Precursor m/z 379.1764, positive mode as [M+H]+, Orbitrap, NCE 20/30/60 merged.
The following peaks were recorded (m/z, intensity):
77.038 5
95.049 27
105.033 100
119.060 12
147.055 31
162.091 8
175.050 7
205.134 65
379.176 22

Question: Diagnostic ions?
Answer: 105.033 = benzoyl, 77.038 = phenyl
Question: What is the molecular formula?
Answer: C21H22N4O3
Question: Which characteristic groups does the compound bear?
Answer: amide; benzene ring; imidazole
Question: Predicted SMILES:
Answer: C(=O)(c1ccccc1)N1CCCN(C(=O)Cn2c(=O)[nH]c3ccccc32)CC1
